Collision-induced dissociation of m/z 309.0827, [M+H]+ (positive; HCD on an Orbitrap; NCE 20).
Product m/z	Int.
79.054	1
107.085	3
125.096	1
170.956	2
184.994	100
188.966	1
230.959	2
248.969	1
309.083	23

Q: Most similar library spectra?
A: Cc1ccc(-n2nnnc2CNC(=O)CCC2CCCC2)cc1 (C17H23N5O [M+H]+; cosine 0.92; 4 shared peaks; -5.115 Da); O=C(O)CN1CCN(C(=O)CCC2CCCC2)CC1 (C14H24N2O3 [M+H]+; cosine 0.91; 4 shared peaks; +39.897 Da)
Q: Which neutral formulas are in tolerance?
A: C12H20O5S2 (+0.7 ppm), C15H17ClN2OS (+1.3 ppm), C13H19ClFO3P (+3.2 ppm), C13H22ClO2PS (-4.0 ppm), C20H14ClF (-4.5 ppm); 34 CHNOPSFCl formulas within 5 ppm
Q: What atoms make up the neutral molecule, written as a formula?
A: C15H17ClN2OS
Q: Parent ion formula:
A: C15H18ClN2OS+
Q: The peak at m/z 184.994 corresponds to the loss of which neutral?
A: C8H12O
Q: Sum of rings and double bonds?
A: 8
Q: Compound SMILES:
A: c12cc(Cl)ccc1nc(NC(=O)CCC1CCCC1)s2
